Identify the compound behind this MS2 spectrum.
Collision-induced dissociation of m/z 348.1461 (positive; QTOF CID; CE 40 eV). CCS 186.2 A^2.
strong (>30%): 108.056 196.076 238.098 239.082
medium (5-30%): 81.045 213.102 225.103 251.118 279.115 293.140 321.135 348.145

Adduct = [M+H]+
Neutral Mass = 347.1382
Precursor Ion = C19H18N5O2+
Fragments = 279.115 C17H15N2O2+, 251.118 C16H15N2O+, 239.082 C14H11N2O2+, 225.103 C14H13N2O+, 213.102 C13H13N2O+, 196.076 C13H10NO+, 108.056 C5H6N3+
Formula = C19H17N5O2
Rdbe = 14
Groups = amide, benzene ring, pyridine
Smiles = O=C(Nc1cccc(-c2ccc3c(c2)CCO3)n1)C1(n2cncn2)CC1
